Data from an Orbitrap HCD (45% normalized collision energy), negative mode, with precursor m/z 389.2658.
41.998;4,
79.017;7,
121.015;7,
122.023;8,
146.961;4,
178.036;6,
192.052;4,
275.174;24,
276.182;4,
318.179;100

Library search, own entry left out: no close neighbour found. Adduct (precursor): [M-H]-. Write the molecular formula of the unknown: C20H34N6O2. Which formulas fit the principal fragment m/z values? 318.179 C15H22N6O2-; 275.174 C14H21N5O-; 192.052 C7H6N5O2-; 178.036 C6H4N5O2-; 41.998 CNO-. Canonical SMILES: CCCC(C)Oc1nc(N)c2[nH]c(=O)n(CCCCCN3CCCCC3)c2n1.
